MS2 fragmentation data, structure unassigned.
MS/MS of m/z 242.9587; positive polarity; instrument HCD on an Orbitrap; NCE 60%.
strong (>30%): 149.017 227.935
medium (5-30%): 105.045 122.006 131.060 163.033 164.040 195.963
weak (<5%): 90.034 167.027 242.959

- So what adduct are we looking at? [M+H]+
- From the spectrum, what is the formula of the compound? C8H7BrN2S
- Structure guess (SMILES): CSc1nc2ccc(Br)cc2[nH]1
- What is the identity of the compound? 6-bromo-2-methylsulfanyl-1H-benzimidazole
